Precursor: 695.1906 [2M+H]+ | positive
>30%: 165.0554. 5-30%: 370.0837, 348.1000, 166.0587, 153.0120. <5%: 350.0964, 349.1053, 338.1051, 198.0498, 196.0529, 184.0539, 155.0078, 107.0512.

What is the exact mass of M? 347.0924
Candidate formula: C18H18ClNO4
Structural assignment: Cc1ccc(C(=O)N(C)Cc2ccc(OCC(=O)O)cc2)cc1Cl
Instrument: Bruker timsTOF Pro 2
Collision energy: 40 eV
CCS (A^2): 243.2
